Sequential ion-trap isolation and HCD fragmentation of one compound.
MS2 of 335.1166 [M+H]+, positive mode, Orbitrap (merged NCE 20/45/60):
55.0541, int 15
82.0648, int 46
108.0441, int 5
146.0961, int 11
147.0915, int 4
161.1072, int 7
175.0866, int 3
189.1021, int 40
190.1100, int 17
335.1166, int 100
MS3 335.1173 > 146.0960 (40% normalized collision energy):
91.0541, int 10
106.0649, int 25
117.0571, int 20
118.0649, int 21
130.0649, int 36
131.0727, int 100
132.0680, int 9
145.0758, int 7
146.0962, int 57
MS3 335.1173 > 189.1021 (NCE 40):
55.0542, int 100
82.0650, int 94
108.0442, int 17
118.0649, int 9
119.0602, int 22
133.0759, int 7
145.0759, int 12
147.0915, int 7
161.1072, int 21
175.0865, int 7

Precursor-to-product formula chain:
C15H19N4O3S+ -(C5H7N3O3S)-> C10H12N+
C15H19N4O3S+ -(C4H6N2O2S)-> C11H13N2O+
FORMULA	C15H18N4O3S
SMILES	Cn1cc(S(=O)(=O)Nc2ccc(N3CCCCC3=O)cc2)cn1
